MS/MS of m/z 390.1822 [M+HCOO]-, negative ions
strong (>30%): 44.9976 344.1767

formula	C22H23N3O
rdbe	13
smiles	c12cc[nH]c1cccc2CN(Cc1cccc2[nH]ccc12)C(=O)CCC
name	N,N-bis(1H-indol-4-ylmethyl)butanamide
instrument	Orbitrap ID-X
collision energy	NCE 15%
